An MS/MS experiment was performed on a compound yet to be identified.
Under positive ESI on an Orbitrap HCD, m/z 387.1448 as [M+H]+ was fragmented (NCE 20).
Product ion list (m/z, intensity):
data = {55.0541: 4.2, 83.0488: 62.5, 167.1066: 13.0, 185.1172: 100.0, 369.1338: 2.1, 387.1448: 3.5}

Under [M+H]+, neutral M equals 387.1448 - 1.0073 = 386.1375 Da.
Within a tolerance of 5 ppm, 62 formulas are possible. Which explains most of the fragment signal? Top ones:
C12H16F2N10O3 +0.1 ppm, 100%
C18H23FO8 -0.4 ppm, 100%
C22H18N4O3 -1.0 ppm, 100%
C21H22O7 +2.5 ppm, 100%
Equal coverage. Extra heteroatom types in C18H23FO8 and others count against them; C21H22O7 stands (+2.5 ppm, RDBE 11).
Explaining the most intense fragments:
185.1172 C10H17O3+, loss of C11H6O4
167.1066 C10H15O2+, loss of C11H8O5
83.0488 C5H7O+, loss of C16H16O6
55.0541 C4H7+, loss of C17H16O7
Observed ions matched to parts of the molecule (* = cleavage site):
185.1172 *CC(OC(=O)C(C)=CC)C(C)(C)O
167.1066 *CC(OC(=O)C(C)=CC)C(*)(C)C
83.0488 *C(=O)C(C)=CC
55.0541 *C(C)=CC
Output: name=Ostruthol; formula=C21H22O7; smiles=CC=C(C)C(=O)OC(COc1c2ccoc2cc2oc(=O)ccc12)C(C)(C)O
Based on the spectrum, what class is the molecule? Phenylpropanoids and polyketides > Coumarins and derivatives > Furanocoumarins
Producer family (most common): Apiaceae
